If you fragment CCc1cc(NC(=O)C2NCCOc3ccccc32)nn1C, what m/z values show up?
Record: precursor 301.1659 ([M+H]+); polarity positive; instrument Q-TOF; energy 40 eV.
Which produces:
98.072 : 2
120.046 : 2
121.065 : 3
126.103 : 12
131.050 : 3
136.088 : 15
148.076 : 100
154.098 : 3
